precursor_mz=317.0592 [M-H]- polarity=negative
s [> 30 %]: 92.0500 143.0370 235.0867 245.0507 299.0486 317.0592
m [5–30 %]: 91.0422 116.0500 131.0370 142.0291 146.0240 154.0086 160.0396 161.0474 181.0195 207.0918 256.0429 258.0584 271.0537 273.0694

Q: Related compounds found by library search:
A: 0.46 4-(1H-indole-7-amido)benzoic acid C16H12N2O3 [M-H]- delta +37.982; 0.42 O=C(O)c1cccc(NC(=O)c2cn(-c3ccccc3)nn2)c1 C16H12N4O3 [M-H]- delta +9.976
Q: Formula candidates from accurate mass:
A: C18H10F4O (-0.9 ppm), C15H14N2O4S (-3.0 ppm), C15H11F5O2 (-4.5 ppm); 38 CHNOPSFCl formulas within 5 ppm
Q: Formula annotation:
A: C15H14N2O4S
Q: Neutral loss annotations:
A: H2O (water) to 299.0486
Q: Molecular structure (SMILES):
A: O=C(C=Cc1cccc(S(=O)(=O)Nc2ccccc2)c1)NO
Q: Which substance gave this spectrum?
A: Belinostat
Q: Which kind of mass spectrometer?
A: Orbitrap ID-X
Q: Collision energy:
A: 30% (normalized)
